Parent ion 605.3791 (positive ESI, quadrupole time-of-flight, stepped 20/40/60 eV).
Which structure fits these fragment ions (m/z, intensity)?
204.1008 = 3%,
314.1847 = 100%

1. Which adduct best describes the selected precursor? [2M+Na]+
2. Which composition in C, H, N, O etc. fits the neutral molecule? C16H25N3O2
3. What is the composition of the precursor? C32H50N6NaO4+
4. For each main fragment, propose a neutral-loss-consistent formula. 314.1847 C16H25N3NaO2+
5. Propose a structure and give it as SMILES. O=C(CCc1nc(C2CCCC2)no1)N1CCCCCC1
6. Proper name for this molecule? 1-(azepan-1-yl)-3-(3-cyclopentyl-1,2,4-oxadiazol-5-yl)propan-1-one
